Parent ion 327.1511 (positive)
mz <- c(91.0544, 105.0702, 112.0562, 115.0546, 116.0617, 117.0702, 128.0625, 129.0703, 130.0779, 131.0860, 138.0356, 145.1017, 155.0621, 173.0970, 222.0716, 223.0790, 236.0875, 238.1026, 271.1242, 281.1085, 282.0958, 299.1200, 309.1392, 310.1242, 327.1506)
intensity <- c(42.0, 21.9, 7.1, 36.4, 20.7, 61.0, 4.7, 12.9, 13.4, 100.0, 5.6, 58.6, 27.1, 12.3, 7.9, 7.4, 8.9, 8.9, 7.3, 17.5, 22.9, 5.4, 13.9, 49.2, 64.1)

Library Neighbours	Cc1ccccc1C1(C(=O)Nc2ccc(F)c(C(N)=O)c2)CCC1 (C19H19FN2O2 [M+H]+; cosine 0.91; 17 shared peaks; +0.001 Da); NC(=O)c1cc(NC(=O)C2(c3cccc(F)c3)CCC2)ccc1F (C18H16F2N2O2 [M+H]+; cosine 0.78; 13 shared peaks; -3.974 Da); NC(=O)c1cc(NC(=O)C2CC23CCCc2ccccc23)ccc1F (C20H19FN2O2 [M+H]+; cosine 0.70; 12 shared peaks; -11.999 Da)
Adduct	[M+H]+
Candidate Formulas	C19H19FN2O2 (+2.4 ppm), C9H17F3N8O2 (+3.6 ppm), C14H17F3N6 (-8.8 ppm); 44 CHNOPSFCl formulas within 10 ppm
Formula	C19H19FN2O2
Precursor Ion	C19H20FN2O2+
Fragments	145.1017 C11H13+; 131.0860 C10H11+; 117.0702 C9H9+
Smiles	Cc1cccc(C2(C(=O)Nc3ccc(F)c(C(N)=O)c3)CCC2)c1
Instrument	Bruker timsTOF Pro 2
Collision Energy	20/40/60 eV combined
Ccs	182.7
